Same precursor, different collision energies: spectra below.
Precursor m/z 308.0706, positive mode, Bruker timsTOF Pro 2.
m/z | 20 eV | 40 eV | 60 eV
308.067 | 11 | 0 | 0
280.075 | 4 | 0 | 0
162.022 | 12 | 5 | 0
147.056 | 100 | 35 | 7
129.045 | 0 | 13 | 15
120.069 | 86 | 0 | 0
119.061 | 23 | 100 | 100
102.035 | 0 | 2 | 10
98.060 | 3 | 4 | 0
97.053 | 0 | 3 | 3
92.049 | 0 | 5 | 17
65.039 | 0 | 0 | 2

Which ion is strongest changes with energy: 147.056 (C8H7N2O+) at the low end, 119.061 (C7H7N2+) at the high end.
How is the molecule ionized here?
[M+H]+
Can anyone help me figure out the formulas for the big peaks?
162.022 C5H8NO3S+; 147.056 C8H7N2O+; 129.045 C8H5N2+; 120.069 C7H8N2+; 119.061 C7H7N2+; 92.049 C6H6N+
Give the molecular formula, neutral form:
C13H13N3O4S
SMILES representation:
S(=O)(=O)(c1c(C)noc1C)N1CC(=O)Nc2ccccc21
